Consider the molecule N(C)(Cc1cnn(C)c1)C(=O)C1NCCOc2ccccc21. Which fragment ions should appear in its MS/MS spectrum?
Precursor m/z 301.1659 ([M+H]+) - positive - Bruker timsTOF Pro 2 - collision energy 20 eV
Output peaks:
# | ProductMz | Relative | annotation
1 | 95.061 | 100.0 | C5H7N2+
2 | 148.076 | 37.3 | C9H10NO+
3 | 205.098 | 6.4 | C11H13N2O2+
4 | 219.113 | 4.0 | C12H15N2O2+
5 | 242.130 | 4.7 | C14H16N3O+
6 | 301.167 | 5.7 | C16H21N4O2+
Collision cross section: 169.6
